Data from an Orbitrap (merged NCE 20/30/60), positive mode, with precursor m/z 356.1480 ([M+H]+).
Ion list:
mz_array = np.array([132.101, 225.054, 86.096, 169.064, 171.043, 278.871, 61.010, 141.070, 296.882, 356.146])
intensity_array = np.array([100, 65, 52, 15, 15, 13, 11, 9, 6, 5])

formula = C20H21NO5
name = N-[(3-HYDROXY-6-OXO-6H-BENZO[C]CHROMEN-4-YL)METHYL]-L-LEUCINE
smiles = CC(C)CC(NCc1c(O)ccc2c1oc(=O)c1ccccc12)C(=O)O
